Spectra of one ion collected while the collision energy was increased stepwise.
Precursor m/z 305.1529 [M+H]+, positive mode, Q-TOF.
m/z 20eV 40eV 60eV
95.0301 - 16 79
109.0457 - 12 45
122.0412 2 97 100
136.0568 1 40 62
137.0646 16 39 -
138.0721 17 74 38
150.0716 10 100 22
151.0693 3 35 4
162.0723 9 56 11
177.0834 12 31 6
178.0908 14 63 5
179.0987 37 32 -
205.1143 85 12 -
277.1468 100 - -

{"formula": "C14H17FN6O", "smiles": "O=C(Cn1nnnc1C)N1CCN(c2ccc(F)cc2)CC1"}
